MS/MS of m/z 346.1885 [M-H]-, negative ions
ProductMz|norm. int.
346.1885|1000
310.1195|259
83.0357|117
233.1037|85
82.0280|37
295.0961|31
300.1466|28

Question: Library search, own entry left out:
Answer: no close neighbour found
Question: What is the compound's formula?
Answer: C17H25N5O3
Question: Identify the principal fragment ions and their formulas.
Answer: 233.1037 C11H13N4O2-; 83.0357 C2H3N4-; 82.0280 C2H2N4-
Question: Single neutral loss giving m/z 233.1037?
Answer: C6H11NO
Question: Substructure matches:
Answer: amide; benzene ring
Question: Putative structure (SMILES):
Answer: CCOc1cc(CNc2ncn[nH]2)ccc1OCC(=O)NC(C)(C)C
Question: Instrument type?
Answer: Orbitrap ID-X
Question: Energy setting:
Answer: 20% (normalized)
